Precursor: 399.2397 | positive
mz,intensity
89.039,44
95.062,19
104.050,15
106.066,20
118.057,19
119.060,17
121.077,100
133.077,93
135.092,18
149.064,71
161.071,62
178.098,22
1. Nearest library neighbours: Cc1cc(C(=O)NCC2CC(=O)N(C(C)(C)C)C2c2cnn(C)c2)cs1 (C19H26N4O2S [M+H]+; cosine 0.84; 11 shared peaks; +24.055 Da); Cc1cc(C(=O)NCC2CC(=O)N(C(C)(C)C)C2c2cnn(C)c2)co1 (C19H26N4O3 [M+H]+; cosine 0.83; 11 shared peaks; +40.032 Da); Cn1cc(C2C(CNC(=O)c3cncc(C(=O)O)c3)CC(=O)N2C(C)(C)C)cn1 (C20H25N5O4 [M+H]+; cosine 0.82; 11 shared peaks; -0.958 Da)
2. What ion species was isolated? [M+H]+
3. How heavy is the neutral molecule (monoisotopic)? 398.2318
4. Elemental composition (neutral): C22H30N4O3
5. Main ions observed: 178.098 C9H12N3O+, 161.071 C9H9N2O+, 135.092 C8H11N2+, 133.077 C8H9N2+, 121.077 C7H9N2+, 106.066 C7H8N+, 95.062 C5H7N2+, 89.039 C7H5+
6. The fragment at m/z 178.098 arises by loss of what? C13H19NO2
7. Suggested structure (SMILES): c1(C2C(CNC(=O)c3ccc(COC)cc3)CC(=O)N2C(C)(C)C)cnn(C)c1
8. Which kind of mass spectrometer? Bruker timsTOF Pro 2
9. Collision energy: 60 eV
10. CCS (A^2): 202.7
